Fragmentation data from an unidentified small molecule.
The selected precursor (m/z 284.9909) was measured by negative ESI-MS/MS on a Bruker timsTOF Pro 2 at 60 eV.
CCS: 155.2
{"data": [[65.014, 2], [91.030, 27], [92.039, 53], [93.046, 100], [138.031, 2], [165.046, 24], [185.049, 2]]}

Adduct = [M-H]-
Formula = C11H8ClFN2O2S
Smiles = c1cnccc1NS(=O)(=O)c1cccc(Cl)c1F
